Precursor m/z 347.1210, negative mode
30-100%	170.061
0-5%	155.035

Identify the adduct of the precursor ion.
[M-H]-
Chemical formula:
C18H18F2N2O3
Contained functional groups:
amide, alcohol, benzene ring
Candidate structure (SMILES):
c1ccc2c(c1)-c1onc(C(=O)NC3CCCC(F)(F)C3O)c1CC2
Which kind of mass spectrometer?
Bruker timsTOF Pro 2
Which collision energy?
20 eV
Collision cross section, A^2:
200.8
